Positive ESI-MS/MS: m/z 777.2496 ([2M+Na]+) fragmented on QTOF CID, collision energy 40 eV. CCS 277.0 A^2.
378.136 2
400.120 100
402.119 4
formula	C19H23NO5S
precursor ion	C38H46N2NaO10S2+
fragments	400.120 C19H23NNaO5S+
